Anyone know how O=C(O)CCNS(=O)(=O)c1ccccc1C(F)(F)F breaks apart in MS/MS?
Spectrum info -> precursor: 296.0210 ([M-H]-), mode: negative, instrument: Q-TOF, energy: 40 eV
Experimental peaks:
| idx | mass | height | label |
| :-: | :-: | :-: | :-: |
| 1 | 77.966 | 54 | NO2S- |
| 2 | 82.962 | 4 |  |
| 3 | 100.019 | 6 |  |
| 4 | 120.026 | 25 |  |
| 5 | 140.032 | 30 |  |
| 6 | 145.026 | 12 | C7H4F3- |
| 7 | 145.030 | 3 |  |
| 8 | 160.038 | 100 |  |
| 9 | 161.021 | 3 |  |
| 10 | 183.986 | 4 |  |
| 11 | 224.001 | 64 | C7H5F3NO2S- |
CCS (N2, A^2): 153.4
